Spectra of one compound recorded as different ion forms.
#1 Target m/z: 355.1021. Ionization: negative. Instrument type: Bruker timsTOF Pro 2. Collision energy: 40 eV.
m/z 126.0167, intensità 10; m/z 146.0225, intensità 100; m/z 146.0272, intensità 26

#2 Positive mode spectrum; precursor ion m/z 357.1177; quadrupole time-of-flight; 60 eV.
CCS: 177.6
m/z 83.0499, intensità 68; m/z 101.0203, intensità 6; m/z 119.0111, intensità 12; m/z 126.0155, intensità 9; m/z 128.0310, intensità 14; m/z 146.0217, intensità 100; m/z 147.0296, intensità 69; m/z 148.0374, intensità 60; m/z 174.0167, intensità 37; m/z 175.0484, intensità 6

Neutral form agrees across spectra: 356.1094 from 355.1021 as [M-H]-; 356.1104 from 357.1177 as [M+H]+.
{"formula": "C15H15F3N4O3", "fragments": "from the [M-H]- precursor, 146.0225 C6H3F3N-", "smiles": "Cc1noc(C2OCCC2CNC(=O)c2ccncc2C(F)(F)F)n1"}
